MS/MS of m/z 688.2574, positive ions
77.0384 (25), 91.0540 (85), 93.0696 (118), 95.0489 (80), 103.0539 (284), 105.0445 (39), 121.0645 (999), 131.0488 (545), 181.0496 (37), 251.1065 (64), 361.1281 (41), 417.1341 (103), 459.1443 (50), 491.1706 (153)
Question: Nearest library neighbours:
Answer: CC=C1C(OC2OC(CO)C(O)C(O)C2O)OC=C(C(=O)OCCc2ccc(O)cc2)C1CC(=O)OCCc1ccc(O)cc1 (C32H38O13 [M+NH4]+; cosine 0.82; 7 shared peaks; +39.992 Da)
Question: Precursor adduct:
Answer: [M+NH4]+
Question: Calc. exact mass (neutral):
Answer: 670.2262
Question: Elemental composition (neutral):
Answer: C34H38O14
Question: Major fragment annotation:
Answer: 491.1706 C28H27O8+; 131.0488 C9H7O+; 121.0645 C8H9O+; 103.0539 C8H7+; 93.0696 C7H9+
Question: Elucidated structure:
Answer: COC(=O)C1=COC(OC2OC(CO)C(O)C(O)C2O)C(=CCOC(=O)C=Cc2ccccc2)C1CC(=O)OCCc1ccc(O)cc1
Question: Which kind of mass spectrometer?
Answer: Orbitrap ID-X
Question: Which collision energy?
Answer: stepped or merged NCE 15/20/60
